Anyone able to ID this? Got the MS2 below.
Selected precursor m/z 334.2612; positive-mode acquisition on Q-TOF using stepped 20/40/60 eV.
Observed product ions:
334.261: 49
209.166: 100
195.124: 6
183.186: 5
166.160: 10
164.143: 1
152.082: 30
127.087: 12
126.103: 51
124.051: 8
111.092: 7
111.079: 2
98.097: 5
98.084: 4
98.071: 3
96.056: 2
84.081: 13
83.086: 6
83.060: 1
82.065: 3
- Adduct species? [M+H]+
- Neutral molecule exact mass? 333.2529
- Molecular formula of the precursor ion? C18H32N5O+
- Main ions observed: 209.166 C12H21N2O+; 152.082 C7H10N3O+; 126.103 C6H12N3+
- What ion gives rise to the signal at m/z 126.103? C6H12N3+
- Seeing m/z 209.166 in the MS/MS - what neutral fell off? C6H11N3
- Which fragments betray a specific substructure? 84.081 = tetrahydropyridinium (piperidine type)
- Neutral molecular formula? C18H31N5O
- Double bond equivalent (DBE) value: 6
- Substructures: tertiary amine, urea, piperidine, pyrazole
- Elucidated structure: CCc1cc(NC(=O)NC2CCN(CC3CCCC3)CC2)n(C)n1
